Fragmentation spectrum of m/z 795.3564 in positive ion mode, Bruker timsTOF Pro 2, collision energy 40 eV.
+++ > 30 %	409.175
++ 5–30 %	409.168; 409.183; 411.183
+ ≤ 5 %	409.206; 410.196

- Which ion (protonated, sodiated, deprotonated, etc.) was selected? [2M+Na]+
- neutral_monoisotopic_mass: 386.1842
- Neutral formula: C21H26N2O5
